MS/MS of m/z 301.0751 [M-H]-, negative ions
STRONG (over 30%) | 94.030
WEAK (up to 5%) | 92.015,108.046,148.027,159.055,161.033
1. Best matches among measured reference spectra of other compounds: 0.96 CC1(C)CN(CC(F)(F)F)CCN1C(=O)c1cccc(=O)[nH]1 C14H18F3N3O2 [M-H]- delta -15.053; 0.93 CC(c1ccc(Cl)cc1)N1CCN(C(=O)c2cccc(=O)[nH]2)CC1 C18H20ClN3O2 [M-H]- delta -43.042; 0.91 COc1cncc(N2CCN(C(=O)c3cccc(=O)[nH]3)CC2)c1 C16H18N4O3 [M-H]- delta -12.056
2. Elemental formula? C16H15ClN2O2
3. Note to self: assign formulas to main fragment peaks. 94.030 C5H4NO-; 92.015 C5H2NO-
4. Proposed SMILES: O=C(c1cccc(=O)[nH]1)N1CCCC1c1ccccc1Cl
5. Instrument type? Bruker timsTOF Pro 2
6. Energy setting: 60 eV
7. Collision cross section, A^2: 172.7
